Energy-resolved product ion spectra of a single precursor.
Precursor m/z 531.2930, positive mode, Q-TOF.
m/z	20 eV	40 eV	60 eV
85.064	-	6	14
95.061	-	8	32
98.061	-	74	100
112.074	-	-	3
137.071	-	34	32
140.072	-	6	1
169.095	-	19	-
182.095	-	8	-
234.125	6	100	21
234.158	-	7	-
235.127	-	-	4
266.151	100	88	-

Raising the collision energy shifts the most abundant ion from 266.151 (C13H20N3O3+) to 98.061 (C5H8NO+).
Question: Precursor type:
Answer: [2M+H]+
Question: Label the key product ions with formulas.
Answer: 266.151 C13H20N3O3+, 234.125 C12H16N3O2+, 169.095 C8H13N2O2+, 137.071 C7H9N2O+, 98.061 C5H8NO+, 95.061 C5H7N2+, 85.064 C5H9O+
Question: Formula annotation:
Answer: C13H19N3O3
Question: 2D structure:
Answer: COC1(c2noc(CC3CCCC(=O)N3)n2)CCC1
